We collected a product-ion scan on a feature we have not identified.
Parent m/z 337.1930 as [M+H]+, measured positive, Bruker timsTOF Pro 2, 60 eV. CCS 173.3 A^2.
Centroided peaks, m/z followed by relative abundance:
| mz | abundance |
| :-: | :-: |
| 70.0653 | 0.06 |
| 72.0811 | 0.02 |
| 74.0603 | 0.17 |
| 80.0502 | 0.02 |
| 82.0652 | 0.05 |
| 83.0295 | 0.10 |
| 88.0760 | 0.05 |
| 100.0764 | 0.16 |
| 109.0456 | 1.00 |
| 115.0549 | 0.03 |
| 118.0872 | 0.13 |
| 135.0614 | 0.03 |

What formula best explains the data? C18H25FN2O3
SMILES: O=C(NCC1(c2ccc(F)cc2)CCCC1)N1CCOC(CO)C1
